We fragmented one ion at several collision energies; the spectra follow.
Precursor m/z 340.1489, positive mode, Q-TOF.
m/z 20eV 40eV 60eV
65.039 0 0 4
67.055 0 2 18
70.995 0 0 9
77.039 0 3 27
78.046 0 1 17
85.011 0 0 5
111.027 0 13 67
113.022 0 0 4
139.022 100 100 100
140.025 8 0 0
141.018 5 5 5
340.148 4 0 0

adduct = [M+H]+
formula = C19H21N3OS
smiles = Cc1cc(C(=O)N2CCN(Cc3ccc(C#N)cc3)CC2)c(C)s1
